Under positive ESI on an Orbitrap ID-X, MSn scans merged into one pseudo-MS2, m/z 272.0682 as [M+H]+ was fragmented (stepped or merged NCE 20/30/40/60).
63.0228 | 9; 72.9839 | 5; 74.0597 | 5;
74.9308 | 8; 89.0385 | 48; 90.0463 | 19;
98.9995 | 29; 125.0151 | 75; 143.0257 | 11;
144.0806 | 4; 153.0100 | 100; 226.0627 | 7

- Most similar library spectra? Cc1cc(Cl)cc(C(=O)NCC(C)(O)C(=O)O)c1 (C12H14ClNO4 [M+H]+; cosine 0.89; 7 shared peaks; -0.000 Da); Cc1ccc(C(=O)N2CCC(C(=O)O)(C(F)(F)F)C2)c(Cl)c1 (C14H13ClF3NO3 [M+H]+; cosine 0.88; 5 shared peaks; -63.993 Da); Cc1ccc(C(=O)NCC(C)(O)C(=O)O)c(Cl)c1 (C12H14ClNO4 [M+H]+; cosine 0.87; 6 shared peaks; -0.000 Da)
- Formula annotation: C12H14ClNO4
- Substructure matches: carboxylic acid; amide; alcohol; benzene ring; aryl chloride
- Candidate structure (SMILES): Cc1ccc(C(=O)NCC(C)(O)C(=O)O)cc1Cl
